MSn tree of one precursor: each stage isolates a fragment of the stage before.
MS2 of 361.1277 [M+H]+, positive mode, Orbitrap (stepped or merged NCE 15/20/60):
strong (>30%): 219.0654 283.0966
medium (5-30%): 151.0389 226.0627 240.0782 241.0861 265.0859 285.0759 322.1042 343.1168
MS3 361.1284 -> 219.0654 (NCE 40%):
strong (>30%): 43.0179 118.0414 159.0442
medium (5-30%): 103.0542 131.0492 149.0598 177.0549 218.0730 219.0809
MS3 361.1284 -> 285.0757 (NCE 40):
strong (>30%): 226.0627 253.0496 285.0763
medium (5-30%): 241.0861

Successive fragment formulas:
C19H21O7+ -(C7H10O3)-> C12H11O4+
C19H21O7+ -(C3H8O2)-> C16H13O5+
Formula: C19H20O7
Class: Organoheterocyclic compounds > Benzofurans
Smiles: COC(=O)C1C(CC(C)=O)C=CC(O)C12Oc1cc(C)cc(O)c1C2=O
